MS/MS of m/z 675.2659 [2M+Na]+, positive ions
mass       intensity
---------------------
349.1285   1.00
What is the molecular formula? C17H18N4O3. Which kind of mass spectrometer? Bruker timsTOF Pro 2. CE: 60 eV. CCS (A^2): 255.0.
